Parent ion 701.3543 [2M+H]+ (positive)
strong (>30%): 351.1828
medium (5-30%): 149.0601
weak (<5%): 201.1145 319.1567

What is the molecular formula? C20H22N4O2. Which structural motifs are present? amide, methoxy, benzene ring, pyridine, piperidine. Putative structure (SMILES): n1nc(C2CCN(C(=O)c3ccc(COC)cc3)CC2)n2ccccc12. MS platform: Bruker timsTOF Pro 2. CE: 20/40/60 eV combined. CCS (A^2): 261.4.
